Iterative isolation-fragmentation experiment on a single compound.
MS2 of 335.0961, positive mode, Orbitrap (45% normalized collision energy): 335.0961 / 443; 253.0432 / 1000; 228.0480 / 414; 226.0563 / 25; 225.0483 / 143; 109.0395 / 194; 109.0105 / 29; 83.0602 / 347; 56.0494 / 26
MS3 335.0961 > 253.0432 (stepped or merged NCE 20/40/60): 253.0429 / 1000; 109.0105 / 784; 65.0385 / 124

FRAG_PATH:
C18H15N4OS+ -(C4H6N2)-> C14H9N2OS+
Fragmented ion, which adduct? [M+H]+. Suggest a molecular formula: C18H14N4OS. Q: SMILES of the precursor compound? Cn1nccc1C(=O)Nc1ccc(-c2nc3ccccc3s2)cc1.
